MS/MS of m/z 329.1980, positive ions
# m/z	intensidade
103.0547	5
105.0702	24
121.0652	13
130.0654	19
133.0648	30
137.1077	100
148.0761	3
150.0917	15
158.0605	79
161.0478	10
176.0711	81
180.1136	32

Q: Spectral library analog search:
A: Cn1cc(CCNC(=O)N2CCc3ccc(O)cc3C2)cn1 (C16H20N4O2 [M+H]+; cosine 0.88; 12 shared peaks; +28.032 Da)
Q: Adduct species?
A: [M+H]+
Q: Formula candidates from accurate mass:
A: C13H27F3N4S (-0.4 ppm), C18H24N4O2 (+2.4 ppm), C16H29N2O3P (-2.6 ppm), C17H28O6 (+6.5 ppm); 30 CHNOPSFCl formulas within 10 ppm
Q: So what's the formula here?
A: C18H24N4O2
Q: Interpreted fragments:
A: 180.1136 C9H14N3O+; 176.0711 C10H10NO2+; 158.0605 C10H8NO+; 137.1077 C8H13N2+; 133.0648 C9H9O+
Q: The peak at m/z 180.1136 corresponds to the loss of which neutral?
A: C9H11NO
Q: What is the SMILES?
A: c1cc2c(cc1O)CN(C(=O)NCCc1c(C)nn(C)c1C)CC2
Q: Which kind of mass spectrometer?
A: Bruker timsTOF Pro 2
Q: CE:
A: 40 eV
Q: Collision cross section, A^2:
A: 167.6
